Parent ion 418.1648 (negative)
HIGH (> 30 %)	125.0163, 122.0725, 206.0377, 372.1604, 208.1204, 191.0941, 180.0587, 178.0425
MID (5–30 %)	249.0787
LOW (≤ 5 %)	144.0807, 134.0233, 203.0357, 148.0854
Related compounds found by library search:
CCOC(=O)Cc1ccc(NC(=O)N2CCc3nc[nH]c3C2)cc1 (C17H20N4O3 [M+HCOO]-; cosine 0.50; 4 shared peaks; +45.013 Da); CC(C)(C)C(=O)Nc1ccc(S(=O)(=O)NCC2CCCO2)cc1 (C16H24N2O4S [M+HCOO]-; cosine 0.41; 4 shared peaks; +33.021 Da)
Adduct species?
[M+HCOO]-
Computed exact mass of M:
373.1669
Which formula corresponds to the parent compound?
C19H24ClN5O
MS2 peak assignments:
206.0377 C11H9ClNO-, 125.0163 C7H6Cl-, 122.0725 C6H8N3-
Any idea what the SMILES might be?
c1(Cl)ccc2c(c1)C(NC(=O)NC(C)c1nnc3n1CCCC3)CCC2
Instrument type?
Bruker timsTOF Pro 2
CE:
40 eV
Collision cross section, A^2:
199.4
